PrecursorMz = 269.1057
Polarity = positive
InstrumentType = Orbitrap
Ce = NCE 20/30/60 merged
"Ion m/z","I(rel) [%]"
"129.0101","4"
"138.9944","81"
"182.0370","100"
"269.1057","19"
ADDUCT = [M+H]+
CANDIDATE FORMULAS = C8H14F2N4O4 (+0.4 ppm), C13H17ClN2O2 (+2.1 ppm), C11H16N4O2S (-3.6 ppm); 12 CHNOPSFCl formulas within 5 ppm
FORMULA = C13H17ClN2O2
FRAGMENTS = 182.0370 C9H9ClNO+; 138.9944 C7H4ClO+
NAME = moclobemide
SMILES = O=C(NCCN1CCOCC1)c1ccc(Cl)cc1
